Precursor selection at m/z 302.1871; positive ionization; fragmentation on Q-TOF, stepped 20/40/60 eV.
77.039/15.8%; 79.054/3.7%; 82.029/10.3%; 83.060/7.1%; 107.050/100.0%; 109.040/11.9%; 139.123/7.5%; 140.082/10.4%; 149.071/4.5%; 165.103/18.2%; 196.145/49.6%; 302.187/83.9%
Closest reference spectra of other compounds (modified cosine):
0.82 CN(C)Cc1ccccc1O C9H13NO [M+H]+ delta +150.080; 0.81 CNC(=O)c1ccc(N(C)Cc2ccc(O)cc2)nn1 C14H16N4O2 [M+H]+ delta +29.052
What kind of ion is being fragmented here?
[M+H]+
Which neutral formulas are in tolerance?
C10H23N9S (+0.4 ppm), C12H26F3N3S (-0.4 ppm), C17H23N3O2 (+2.6 ppm), C14H27ClF3N (+4.7 ppm); 15 CHNOPSFCl formulas within 10 ppm
Formula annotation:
C17H23N3O2
Which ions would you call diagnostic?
107.050 = hydroxybenzyl; 77.039 = phenyl
Tentative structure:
CN(Cc1ccc(O)cc1)C(=O)c1cn(C)nc1C(C)(C)C
